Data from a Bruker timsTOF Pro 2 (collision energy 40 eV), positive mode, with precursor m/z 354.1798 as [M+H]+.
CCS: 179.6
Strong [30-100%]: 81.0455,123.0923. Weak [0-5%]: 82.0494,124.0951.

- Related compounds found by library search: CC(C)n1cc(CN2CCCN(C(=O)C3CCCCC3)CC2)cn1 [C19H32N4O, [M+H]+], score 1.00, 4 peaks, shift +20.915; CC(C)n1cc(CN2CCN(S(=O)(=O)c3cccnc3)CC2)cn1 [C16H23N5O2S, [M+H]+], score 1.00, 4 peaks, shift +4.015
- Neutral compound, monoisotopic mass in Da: 353.1715
- Formulas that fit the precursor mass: C18H22F3N3O (+2.9 ppm), C12H24F5N3O3 (-3.6 ppm), C14H29Cl2N5O (-6.8 ppm); 44 CHNOPSFCl formulas within 10 ppm
- Identify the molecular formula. C18H22F3N3O
- Which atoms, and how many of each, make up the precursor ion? C18H23F3N3O+
- Rings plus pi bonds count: 8
- Which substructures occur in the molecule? alcohol, tertiary amine, benzene ring, pyrrolidine, pyrazole, trifluoromethyl
- Report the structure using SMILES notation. CC(C)n1ccc(CN2CC(O)CC2c2cccc(C(F)(F)F)c2)n1
